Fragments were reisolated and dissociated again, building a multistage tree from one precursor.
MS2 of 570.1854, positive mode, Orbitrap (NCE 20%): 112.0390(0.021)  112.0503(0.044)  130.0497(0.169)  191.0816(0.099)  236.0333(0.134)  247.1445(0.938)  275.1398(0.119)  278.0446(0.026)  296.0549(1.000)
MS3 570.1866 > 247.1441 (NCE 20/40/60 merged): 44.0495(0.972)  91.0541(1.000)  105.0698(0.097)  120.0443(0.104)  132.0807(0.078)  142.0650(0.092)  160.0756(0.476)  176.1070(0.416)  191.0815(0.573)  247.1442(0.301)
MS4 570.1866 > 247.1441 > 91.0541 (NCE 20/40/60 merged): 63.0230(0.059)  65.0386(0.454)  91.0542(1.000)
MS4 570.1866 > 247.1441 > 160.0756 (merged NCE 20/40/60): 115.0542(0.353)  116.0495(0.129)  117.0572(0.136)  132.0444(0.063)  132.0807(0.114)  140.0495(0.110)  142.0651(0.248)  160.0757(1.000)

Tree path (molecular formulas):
C26H28F4N3O7+ -(C12H9F4NO5)-> C14H19N2O2+ -(C4H9NO)-> C10H10NO+
ADDUCT: [M+H]+
FORMULA: C26H27F4N3O7
NAME: Emricasan
SMILES: N(C(=O)C(=O)NC(C)C(=O)NC(CC(=O)O)C(=O)COc1c(F)c(F)cc(F)c1F)c1ccccc1C(C)(C)C
